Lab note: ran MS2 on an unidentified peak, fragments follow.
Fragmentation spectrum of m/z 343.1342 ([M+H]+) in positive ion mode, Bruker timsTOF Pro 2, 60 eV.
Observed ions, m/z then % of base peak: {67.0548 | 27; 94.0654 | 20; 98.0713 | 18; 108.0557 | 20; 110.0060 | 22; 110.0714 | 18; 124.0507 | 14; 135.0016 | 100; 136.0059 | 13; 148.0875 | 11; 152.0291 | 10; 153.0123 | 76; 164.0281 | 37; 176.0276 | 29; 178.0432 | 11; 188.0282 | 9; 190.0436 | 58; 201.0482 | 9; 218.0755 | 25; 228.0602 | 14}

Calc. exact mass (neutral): 342.1263. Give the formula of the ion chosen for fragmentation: C16H19N6OS+. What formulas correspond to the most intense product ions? 218.0755 C11H12N3S+, 190.0436 C9H8N3S+, 176.0276 C8H6N3S+, 164.0281 C7H6N3S+, 135.0016 C6H3N2S+, 108.0557 C5H6N3+, 94.0654 C6H8N+, 67.0548 C5H7+. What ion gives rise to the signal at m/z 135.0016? C6H3N2S+. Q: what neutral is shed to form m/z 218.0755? C5H7N3O. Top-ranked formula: C16H18N6OS. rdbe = 11. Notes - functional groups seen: amide; aniline nitrogen; piperidine; thiophene; pyrazole; pyrimidine. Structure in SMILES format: Cc1cc(NC(=O)C2CCCN(c3ncnc4sccc34)C2)[nH]n1. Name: N-(3-methyl-1H-pyrazol-5-yl)-1-{thieno[2,3-d]pyrimidin-4-yl}piperidine-3-carboxamide.
